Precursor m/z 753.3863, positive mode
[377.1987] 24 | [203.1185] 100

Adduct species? [2M+H]+
What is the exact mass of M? 376.1899
Formula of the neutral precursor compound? C22H24N4O2
Calculated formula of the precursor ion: C44H49N8O4+
Top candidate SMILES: CCc1ccc(-c2noc(CN3CCc4c(cccc4NC(C)=O)C3)n2)cc1
Which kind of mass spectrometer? Bruker timsTOF Pro 2
CE: 40 eV
CCS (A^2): 272.8
